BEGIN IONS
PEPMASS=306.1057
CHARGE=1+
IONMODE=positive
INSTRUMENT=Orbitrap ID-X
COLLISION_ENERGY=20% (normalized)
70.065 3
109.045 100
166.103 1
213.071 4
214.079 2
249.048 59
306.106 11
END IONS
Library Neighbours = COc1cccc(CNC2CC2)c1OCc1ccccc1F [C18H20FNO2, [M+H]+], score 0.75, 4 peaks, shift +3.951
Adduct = [M+H]+
Formula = C17H17ClFNO
Fragments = 249.048 C14H11ClFO+; 213.071 C14H10FO+; 109.045 C7H6F+
Name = N-{5-chloro-2-[(2-fluorobenzyl)oxy]benzyl}-N-cyclopropylamine
Smiles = c1(CNC2CC2)cc(Cl)ccc1OCc1ccccc1F
